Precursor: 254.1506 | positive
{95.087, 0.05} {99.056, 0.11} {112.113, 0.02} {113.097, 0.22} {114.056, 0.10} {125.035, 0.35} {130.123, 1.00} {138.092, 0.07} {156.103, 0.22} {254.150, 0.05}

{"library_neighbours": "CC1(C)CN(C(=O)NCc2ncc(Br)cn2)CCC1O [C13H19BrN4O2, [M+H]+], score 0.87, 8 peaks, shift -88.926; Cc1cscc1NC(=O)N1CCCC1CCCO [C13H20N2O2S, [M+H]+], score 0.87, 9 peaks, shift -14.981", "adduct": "[M+H]+", "formula": "C12H19N3O3", "smiles": "c1(C)cc(NC(=O)N2CCCC2CCCO)no1", "instrument": "Bruker timsTOF Pro 2", "collision_energy": "20 eV", "ccs": "153.6"}
